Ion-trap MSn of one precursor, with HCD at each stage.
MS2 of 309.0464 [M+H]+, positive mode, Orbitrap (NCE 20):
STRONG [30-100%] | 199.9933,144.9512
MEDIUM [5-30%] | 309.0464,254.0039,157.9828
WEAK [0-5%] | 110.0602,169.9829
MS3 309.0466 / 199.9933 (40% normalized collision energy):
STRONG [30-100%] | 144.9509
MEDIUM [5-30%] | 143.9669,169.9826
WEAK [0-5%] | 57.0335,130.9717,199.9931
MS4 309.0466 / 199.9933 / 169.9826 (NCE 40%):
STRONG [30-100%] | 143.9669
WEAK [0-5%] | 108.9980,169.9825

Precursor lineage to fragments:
C14H14ClN2O2S+, minus C6H7NO gives C8H7ClNOS+, minus CH2O gives C7H5ClNS+
1. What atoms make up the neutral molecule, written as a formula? C14H13ClN2O2S
2. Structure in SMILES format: c1(C(=O)N2CC(Oc3ccnc(C)c3)C2)ccc(Cl)s1
